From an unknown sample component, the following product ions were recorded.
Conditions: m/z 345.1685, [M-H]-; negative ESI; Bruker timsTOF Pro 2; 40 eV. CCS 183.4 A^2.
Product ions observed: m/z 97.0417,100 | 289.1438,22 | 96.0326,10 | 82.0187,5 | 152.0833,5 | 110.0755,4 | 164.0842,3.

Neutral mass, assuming [M-H]-: 345.1685 + 1.0073 = 346.1758 Da.
Even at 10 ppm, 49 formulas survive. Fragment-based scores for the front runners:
C16H22N6O3 +1.3 ppm, 100%
C13H23FN6O4 -2.0 ppm, 100%
C15H26N2O7 +5.1 ppm, 100%
Peak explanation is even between C16H22N6O3 and C15H26N2O7. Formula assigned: C16H22N6O3 (+1.3 ppm, RDBE 9).
Annotated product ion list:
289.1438 C13H17N6O2-, loss of C3H4O
152.0833 C7H10N3O-, loss of C9H11N3O2
110.0755 C7H10O-, loss of C9H11N6O2
97.0417 C4H5N2O-, loss of C12H16N4O2
For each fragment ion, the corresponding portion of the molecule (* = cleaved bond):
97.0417 *Nc1cc(C)on1
Pretty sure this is Cc1cc(NC(=O)C(C)N2CCOC(CNc3cccnn3)C2)no1 - formula checks out as C16H22N6O3.
